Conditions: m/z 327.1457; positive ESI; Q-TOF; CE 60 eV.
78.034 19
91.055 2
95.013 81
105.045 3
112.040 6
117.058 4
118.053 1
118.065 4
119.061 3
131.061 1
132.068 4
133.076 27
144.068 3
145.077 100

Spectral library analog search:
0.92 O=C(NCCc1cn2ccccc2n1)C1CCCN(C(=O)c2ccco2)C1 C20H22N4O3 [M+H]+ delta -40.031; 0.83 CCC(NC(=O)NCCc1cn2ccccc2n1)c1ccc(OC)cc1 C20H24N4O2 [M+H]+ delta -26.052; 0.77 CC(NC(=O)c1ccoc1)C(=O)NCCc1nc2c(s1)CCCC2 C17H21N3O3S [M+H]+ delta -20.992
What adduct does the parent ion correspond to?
[M+H]+
Neutral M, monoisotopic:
326.1379
Possible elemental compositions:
C10H18N10OS (-0.5 ppm), C17H18N4O3 (+1.6 ppm), C14H24F2O4S (+6.4 ppm), C17H21ClF2N2 (+7.0 ppm); 46 CHNOPSFCl formulas within 10 ppm
So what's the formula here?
C17H18N4O3
Give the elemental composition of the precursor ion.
C17H19N4O3+
Determine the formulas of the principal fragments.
145.077 C9H9N2+; 133.076 C8H9N2+; 112.040 C5H6NO2+; 95.013 C5H3O2+; 78.034 C5H4N+
Functional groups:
amide, pyridine, furan, imidazole
Elucidated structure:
O=C(CCNC(=O)c1ccco1)NCCc1cn2ccccc2n1
